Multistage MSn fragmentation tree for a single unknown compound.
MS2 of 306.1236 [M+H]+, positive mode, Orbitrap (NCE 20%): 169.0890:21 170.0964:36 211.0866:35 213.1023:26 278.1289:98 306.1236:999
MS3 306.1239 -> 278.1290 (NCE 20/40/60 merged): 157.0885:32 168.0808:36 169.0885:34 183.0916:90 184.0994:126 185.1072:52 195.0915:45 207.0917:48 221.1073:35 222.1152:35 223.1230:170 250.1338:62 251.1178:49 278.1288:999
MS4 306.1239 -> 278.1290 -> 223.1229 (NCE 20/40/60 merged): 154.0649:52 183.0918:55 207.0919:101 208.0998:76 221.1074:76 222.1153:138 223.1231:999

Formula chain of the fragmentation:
C18H16N3O2+ -(CO)-> C17H16N3O+ -(C2HNO)-> C15H15N2+
Question: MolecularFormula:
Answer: C18H15N3O2
Question: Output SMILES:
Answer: O=C(NN=Cc1ccoc1)c1cc(C2CC2)nc2ccccc12
